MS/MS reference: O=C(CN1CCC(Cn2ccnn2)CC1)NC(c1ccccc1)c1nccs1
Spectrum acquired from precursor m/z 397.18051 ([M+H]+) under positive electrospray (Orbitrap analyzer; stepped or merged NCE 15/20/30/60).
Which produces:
55.05425,6 <C4H7+>
82.06507,36 <C5H8N+>
86.00587,11 <C3H4NS+>
91.05419,6 <C7H7+>
96.08077,12 <C6H10N+>
110.09638,13 <C7H12N+>
111.10423,6 <C7H13N+>
138.09128,70 <C8H12NO+>
173.02960,12 <C10H7NS+>
174.03719,68 <C10H8NS+>
179.12904,100 <C9H15N4+>
189.04808,11 <C10H9N2S+>
231.05869,19 <C12H11N2OS+>
243.14925,30 <C15H19N2O+>
328.14752,96 <C18H22N3OS+>
397.18025,14 <C20H25N6OS+>
